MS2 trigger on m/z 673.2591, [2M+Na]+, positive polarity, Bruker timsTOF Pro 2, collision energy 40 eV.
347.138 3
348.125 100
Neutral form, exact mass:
325.1348
Give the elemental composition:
C16H23NO4S
Assign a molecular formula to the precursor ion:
C32H46N2NaO8S2+
What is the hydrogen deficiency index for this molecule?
6
